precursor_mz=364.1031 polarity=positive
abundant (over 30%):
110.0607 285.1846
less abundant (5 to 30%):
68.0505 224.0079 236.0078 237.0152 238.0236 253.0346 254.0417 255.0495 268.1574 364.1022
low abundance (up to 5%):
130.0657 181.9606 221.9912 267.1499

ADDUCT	[M+H]+
FORMULA	C17H22BrN3O
PRECURSOR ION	C17H23BrN3O+
FRAGMENTS	285.1846 C17H23N3O+, 110.0607 C6H8NO+, 68.0505 C4H6N+
NEUTRAL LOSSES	Br (a bromine radical) to 285.1846
RDBE	8
NAME	{[1-(4-bromophenyl)pyrrolidin-3-yl]methyl}[(3,5-dimethyl-1,2-oxazol-4-yl)methyl]amine
SMILES	Cc1noc(C)c1CNCC1CCN(c2ccc(Br)cc2)C1
INSTRUMENT	Bruker timsTOF Pro 2
COLLISION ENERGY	stepped 20/40/60 eV
CCS	176.6
